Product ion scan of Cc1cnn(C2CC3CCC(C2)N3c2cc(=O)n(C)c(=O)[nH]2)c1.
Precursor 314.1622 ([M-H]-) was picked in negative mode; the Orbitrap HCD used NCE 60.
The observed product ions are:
Intense [over 30%]: m/z 81.0452 [C4H5N2-],140.0458 [C5H6N3O2-]
Moderate [5 to 30%]: m/z 41.9980 [CNO-],64.0061 [C3N2-],79.0295 [C4H3N2-],97.0401 [C4H5N2O-],204.0769 [C10H10N3O2-],314.1613 [C16H20N5O2-]
